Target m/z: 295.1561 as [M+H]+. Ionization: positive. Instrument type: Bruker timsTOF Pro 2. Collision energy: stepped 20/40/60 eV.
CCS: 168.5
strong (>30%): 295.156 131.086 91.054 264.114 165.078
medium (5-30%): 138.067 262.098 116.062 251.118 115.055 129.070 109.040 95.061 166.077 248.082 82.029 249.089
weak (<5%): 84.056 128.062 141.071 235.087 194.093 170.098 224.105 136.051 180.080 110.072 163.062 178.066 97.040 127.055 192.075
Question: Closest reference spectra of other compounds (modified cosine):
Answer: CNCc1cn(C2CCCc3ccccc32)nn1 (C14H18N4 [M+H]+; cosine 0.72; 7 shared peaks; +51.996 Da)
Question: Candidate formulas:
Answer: C17H18N4O (+2.6 ppm), C17H26S2 (+4.2 ppm), C12H24FN2O3P (-6.9 ppm), C13H24ClFN2O2 (-7.5 ppm), C14H24F2O2S (+7.9 ppm); 21 CHNOPSFCl formulas within 10 ppm
Question: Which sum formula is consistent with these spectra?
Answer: C17H18N4O
Question: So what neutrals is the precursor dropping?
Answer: CH5N (methylamine) to 264.114
Question: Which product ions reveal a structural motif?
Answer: 91.054 = benzyl/tropylium
Question: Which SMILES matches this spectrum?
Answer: Cc1noc2ncnc(N(C)C3CCc4ccccc4C3)c12
